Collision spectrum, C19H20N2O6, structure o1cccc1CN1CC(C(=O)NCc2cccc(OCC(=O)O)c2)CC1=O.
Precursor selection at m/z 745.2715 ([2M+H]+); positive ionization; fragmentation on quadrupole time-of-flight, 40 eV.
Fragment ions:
81.0336(70%) (C5H5O+)
129.0637(4%)
165.0544(13%) (C9H9O3+)
245.0815(3%) (C14H13O4+)
276.0887(6%) (C14H14NO5+)
305.1139(100%) (C15H17N2O5+)
373.1396(67%) (C19H21N2O6+)
Ion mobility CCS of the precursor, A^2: 257.1
